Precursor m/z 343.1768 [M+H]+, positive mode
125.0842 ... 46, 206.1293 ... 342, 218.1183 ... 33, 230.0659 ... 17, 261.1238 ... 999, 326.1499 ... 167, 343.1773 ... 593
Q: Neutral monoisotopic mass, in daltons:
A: 342.1692
Q: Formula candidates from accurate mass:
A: C10H24ClFN8O2 (+0.1 ppm), C18H22N4O3 (+1.0 ppm), C14H27FO8 (+1.5 ppm), C14H18N10O (+8.8 ppm), C18H27FO3S (+8.9 ppm); 49 CHNOPSFCl formulas within 10 ppm
Q: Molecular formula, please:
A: C18H22N4O3
Q: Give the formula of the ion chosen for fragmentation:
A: C18H23N4O3+
Q: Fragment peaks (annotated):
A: 326.1499 C18H20N3O3+; 261.1238 C14H17N2O3+; 206.1293 C11H16N3O+
Q: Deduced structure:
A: c1(C)cnn(CC2CCCN2C(=O)COc2ccc(C(N)=O)cc2)c1
Q: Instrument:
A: Bruker timsTOF Pro 2
Q: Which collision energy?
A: 20 eV
Q: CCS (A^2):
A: 173.3
